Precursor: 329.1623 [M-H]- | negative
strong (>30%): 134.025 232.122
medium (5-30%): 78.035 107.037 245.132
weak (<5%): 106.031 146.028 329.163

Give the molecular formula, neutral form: C17H22N4O3. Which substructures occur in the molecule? amide; secondary amine; benzene ring; pyrrolidine. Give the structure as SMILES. Cc1noc(COc2ccc(NC(=O)CCC3CCNC3)cc2)n1. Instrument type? Bruker timsTOF Pro 2. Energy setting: stepped 20/40/60 eV. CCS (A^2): 186.2.
